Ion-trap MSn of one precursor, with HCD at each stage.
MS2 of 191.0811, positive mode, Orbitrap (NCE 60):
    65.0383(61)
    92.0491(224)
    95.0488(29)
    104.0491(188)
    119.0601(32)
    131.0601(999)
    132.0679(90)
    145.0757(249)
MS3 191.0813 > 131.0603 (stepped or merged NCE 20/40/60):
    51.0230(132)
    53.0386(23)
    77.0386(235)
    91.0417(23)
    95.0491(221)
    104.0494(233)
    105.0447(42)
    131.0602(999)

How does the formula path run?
C10H11N2O2+ -(C2H4O2)-> C8H7N2+
ADDUCT: [M+H]+
FORMULA: C10H10N2O2
SMILES: O=C(O)CCc1nc2ccccc2[nH]1
NAME: Procodazole
